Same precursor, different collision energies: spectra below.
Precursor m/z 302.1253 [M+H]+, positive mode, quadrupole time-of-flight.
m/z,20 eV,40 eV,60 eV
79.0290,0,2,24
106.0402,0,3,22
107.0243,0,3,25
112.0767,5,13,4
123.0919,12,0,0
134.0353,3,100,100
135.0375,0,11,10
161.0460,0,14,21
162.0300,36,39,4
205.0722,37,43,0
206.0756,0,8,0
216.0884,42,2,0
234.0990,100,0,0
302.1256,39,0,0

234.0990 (C10H12N5O2+) rules the low-energy spectrum, and 134.0353 (C6H4N3O+) rules the high-energy one.
FRAGMENTS	234.0990 C10H12N5O2+; 216.0884 C10H10N5O+; 205.0722 C9H9N4O2+; 162.0300 C7H4N3O2+; 161.0460 C7H5N4O+; 134.0353 C6H4N3O+; 123.0919 C7H11N2+; 112.0767 C6H10NO+
FORMULA	C14H15N5O3
SMILES	O=C(c1ccc2[nH]c(=O)[nH]c2n1)N1CCN(C(=O)C2CC2)C1
NAME	5-(3-cyclopropanecarbonylimidazolidine-1-carbonyl)-1H,2H,3H-imidazo[4,5-b]pyridin-2-one
